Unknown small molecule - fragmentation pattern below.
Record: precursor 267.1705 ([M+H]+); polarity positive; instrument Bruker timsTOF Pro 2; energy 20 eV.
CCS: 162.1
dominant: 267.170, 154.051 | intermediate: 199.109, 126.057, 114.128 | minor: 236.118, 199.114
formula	C14H22N2O3
smiles	CCN(C(=O)CCN1C(=O)CCC1=O)C1CCCC1
